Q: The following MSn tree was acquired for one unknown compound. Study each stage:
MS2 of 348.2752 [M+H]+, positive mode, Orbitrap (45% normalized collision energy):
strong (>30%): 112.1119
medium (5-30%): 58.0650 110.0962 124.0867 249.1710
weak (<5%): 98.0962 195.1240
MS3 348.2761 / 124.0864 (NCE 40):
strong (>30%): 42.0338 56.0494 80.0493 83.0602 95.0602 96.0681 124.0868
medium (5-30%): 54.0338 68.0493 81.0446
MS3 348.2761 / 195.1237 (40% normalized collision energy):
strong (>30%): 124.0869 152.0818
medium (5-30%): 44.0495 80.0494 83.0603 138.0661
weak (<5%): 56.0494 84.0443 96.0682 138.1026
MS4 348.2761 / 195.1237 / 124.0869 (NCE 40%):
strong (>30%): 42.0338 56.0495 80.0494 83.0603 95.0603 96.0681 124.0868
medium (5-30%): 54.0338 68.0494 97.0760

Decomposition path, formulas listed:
C19H34N5O+, minus C13H24N2O gives C6H10N3+
C19H34N5O+, minus C10H19N gives C9H15N4O+, minus C3H5NO gives C6H10N3+
{"formula": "C19H33N5O", "smiles": "Cc1cc(NC(=O)CN2CCCC(CN3CCCCCC3)C2)n(C)n1"}
